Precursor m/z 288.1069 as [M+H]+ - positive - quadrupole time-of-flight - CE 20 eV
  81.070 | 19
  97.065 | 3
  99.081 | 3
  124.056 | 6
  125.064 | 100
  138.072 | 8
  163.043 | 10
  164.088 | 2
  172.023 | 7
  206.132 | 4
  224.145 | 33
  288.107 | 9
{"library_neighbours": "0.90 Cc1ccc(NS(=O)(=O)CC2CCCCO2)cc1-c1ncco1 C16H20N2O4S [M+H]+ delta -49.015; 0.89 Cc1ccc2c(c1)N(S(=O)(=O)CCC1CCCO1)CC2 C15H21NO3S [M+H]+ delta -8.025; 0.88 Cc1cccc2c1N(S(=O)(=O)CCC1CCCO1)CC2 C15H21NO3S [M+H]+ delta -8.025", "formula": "C13H18FNO3S", "fragments": "172.023 C7H7FNOS+, 163.043 C6H11O3S+, 81.070 C6H9+", "smiles": "Cc1cc(F)ccc1NS(=O)(=O)CC1CCCCO1"}
